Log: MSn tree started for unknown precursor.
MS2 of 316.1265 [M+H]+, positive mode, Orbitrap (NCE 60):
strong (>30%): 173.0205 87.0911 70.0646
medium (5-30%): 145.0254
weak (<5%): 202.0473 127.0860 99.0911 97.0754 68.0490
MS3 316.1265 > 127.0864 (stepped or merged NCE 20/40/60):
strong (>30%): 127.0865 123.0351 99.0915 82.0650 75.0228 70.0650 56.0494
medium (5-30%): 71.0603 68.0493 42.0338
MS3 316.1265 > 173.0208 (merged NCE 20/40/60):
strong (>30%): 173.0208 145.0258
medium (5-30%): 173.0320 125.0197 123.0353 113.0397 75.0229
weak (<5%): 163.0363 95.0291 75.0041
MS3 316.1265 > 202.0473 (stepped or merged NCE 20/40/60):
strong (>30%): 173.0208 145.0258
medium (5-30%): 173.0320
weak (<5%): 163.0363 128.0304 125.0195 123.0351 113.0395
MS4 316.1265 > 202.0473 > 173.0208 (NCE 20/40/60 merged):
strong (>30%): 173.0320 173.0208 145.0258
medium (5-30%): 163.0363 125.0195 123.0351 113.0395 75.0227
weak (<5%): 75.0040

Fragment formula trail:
C14H17F3N3O2+ -(C8H6F3NO)-> C6H11N2O+
C14H17F3N3O2+ -(C6H13N3O)-> C8H4F3O+
C14H17F3N3O2+ -(C5H10N2O)-> C9H7F3NO+ -(CH3N)-> C8H4F3O+
{"formula": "C14H16F3N3O2", "smiles": "NC1CCN(C(=O)CNC(=O)c2cccc(C(F)(F)F)c2)C1"}
